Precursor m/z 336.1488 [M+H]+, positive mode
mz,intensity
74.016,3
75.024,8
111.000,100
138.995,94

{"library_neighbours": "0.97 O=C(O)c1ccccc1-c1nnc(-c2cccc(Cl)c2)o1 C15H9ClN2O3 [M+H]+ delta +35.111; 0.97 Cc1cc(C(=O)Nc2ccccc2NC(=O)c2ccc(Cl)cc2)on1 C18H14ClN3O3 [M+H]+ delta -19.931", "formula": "C17H22ClN3O2", "fragments": "138.995 C7H4ClO+, 111.000 C6H4Cl+, 75.024 C6H3+", "smiles": "C=C(C)CNC(=O)N1CCCN(C(=O)c2ccc(Cl)cc2)CC1", "name": "4-(4-chlorobenzoyl)-N-(2-methylprop-2-en-1-yl)-1,4-diazepane-1-carboxamide", "instrument": "Bruker timsTOF Pro 2", "collision_energy": "60 eV"}
